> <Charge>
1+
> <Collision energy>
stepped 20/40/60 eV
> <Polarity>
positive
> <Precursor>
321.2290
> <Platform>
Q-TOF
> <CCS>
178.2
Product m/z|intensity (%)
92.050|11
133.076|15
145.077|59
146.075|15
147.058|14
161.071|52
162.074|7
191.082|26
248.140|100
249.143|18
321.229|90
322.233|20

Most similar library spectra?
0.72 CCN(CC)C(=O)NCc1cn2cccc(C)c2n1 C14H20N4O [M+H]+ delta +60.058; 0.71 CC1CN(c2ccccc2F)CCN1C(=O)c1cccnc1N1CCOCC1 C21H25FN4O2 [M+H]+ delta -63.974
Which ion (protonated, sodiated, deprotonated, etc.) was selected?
[M+H]+
Which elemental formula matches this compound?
C17H28N4O2
Structure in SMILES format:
C(C)N(CC)C(C)CNC(=O)c1cccnc1N1CCOCC1
